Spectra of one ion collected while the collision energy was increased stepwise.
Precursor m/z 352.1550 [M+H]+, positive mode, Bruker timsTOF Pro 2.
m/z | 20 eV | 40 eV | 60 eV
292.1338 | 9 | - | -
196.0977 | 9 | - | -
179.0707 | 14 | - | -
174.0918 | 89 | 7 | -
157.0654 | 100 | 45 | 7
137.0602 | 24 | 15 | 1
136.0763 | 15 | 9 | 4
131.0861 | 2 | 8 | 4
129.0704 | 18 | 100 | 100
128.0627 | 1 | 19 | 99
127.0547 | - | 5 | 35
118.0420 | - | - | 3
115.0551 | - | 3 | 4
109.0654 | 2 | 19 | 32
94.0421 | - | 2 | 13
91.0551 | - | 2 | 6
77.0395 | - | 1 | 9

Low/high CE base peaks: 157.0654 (C11H9O+) / 129.0704 (C10H9+).
Can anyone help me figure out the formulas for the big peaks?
179.0707 C10H11O3+; 174.0918 C11H12NO+; 157.0654 C11H9O+; 137.0602 C8H9O2+; 136.0763 C8H10NO+; 129.0704 C10H9+; 128.0627 C10H8+; 127.0547 C10H7+
Best-fit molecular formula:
C21H21NO4
Proposed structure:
COc1cccc(C(CC(=O)O)NC(=O)C2C3Cc4ccccc4C32)c1
